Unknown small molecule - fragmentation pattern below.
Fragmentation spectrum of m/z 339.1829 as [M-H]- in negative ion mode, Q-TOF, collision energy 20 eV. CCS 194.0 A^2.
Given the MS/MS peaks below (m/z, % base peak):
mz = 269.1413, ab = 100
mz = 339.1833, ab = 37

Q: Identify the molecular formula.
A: C19H24N4O2
Q: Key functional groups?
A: amide; benzene ring; pyrrolidine; imidazole
Q: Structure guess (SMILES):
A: CCCC(=O)N1CCCC1C(=O)Nc1ccc(-c2ncc(C)[nH]2)cc1
